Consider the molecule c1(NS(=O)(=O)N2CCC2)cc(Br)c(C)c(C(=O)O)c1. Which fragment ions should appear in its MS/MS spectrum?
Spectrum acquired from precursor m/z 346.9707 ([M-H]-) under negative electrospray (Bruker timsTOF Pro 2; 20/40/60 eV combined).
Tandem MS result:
78.918 100
181.961 29
225.951 93
289.912 38
346.970 14
Ion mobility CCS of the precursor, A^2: 233.3
